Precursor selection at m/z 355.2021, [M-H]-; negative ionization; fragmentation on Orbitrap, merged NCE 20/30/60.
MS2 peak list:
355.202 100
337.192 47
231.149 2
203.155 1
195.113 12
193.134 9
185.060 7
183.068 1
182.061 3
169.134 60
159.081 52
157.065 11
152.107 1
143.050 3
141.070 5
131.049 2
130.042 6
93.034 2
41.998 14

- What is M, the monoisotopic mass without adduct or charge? 356.2100
- Formula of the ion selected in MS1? C21H27N2O3-
- Fragment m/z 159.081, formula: C11H11O-
- Class-specific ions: 41.998 = cyanate
- Neutral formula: C21H28N2O3
- Can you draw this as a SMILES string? CC1(C)CCC(NC(=O)C2CC23CCOc2ccccc23)(C(N)=O)CC1
